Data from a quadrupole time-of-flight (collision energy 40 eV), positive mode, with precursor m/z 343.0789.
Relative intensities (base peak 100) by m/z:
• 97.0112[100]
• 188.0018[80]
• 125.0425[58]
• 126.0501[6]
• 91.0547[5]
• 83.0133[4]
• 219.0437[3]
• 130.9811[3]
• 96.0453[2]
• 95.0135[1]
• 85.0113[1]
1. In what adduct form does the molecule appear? [M+H]+
2. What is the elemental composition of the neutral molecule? C14H18N2O4S2
3. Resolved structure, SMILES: CNS(=O)(=O)c1cc(C(=O)N(C)C(C)Cc2cccs2)co1
4. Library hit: N-methyl-5-(methylsulfamoyl)-N-[1-(thiophen-2-yl)propan-2-yl]furan-3-carboxamide
